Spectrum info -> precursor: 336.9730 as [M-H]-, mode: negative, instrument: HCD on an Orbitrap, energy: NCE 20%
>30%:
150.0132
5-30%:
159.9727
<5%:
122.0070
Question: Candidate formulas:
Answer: C8H11Cl2F2N2O4P (+0.4 ppm), C7H7Cl2F3N4O4 (+1.9 ppm), C9H11N2O6PS2 (+2.0 ppm), C13H8Cl2N4OS (+2.0 ppm), C11HClF6N4 (+2.6 ppm); 57 CHNOPSFCl formulas within 5 ppm
Question: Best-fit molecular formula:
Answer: C13H8Cl2N4OS
Question: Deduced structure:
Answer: O=C(Nc1ccc(Cl)c(Cl)c1)Nc1ccc2nnsc2c1
Question: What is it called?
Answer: BTdCPU
